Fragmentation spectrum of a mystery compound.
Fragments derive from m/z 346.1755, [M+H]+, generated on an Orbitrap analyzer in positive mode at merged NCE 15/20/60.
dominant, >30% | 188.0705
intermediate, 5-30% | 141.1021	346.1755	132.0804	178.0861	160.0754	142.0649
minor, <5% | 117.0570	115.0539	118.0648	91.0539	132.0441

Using [M+H]+, the arithmetic 346.1755 - 1.0073 gives 345.1682 Da for M.
5 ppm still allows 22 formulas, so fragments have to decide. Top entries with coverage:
C12H24N7O3P +1.2 ppm, 34%
C18H23N3O4 -1.8 ppm, 100%
C9H25FN7O4P -2.2 ppm, 88%
C10H25ClFN7O3 -2.7 ppm, 63%
C9H22F3N9S +3.3 ppm, 75%
Most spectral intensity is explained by C18H23N3O4; it sits at -1.8 ppm with RDBE 9.
Identify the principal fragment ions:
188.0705 C11H10NO2+, loss of C7H14N2O2
178.0861 C10H12NO2+, loss of C8H12N2O2
160.0754 C10H10NO+, loss of C8H14N2O3
141.1021 C7H13N2O+, loss of C11H11NO3
132.0804 C9H10N+, loss of C9H14N2O4
Here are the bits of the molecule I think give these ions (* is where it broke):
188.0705 *C(=O)c1ccc2c(c1)CCC(=O)N2C
160.0754 *c1ccc2c(c1)CCC(=O)N2C
Answer: C18H23N3O4, CC(=O)NCC1CN(C(=O)c2ccc3c(c2)CCC(=O)N3C)CCO1
